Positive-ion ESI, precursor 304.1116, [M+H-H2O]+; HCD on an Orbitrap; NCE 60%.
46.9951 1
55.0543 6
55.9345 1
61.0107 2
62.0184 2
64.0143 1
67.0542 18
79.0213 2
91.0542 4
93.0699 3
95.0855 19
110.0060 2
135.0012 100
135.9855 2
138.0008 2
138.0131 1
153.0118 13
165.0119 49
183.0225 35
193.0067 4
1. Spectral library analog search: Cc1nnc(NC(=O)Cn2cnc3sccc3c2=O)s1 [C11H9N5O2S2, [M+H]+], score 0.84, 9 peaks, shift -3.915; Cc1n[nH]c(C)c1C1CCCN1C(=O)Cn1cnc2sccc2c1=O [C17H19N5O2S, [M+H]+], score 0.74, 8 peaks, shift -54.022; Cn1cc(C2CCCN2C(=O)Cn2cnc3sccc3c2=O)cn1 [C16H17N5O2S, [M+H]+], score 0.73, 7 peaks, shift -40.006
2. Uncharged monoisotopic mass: 321.1147
3. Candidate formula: C15H19N3O3S
4. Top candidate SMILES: O=C(Cn1cnc2sccc2c1=O)NCC1(O)CCCCC1
